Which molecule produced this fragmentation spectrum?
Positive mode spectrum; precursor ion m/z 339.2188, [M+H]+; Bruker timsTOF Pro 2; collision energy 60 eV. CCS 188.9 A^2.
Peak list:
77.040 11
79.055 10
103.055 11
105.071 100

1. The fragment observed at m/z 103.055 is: C8H7+
2. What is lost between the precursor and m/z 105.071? C12H18N4O
3. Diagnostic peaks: 77.040 = phenyl
4. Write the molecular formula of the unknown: C20H26N4O
5. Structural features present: amide; tertiary amine; benzene ring; piperidine; pyrimidine
6. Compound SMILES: Cc1cccc(CN2CCCCC2C(=O)NCc2ccnc(C)n2)c1
7. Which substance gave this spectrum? 1-[(3-methylphenyl)methyl]-N-[(2-methylpyrimidin-4-yl)methyl]piperidine-2-carboxamide
